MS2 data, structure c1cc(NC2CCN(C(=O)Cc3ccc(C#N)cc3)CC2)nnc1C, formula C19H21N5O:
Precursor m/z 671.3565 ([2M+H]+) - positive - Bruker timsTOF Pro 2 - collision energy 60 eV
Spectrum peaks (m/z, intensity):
84.081 250
110.071 173
122.071 37
193.145 39
227.117 46
336.182 999
Collision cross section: 246.3
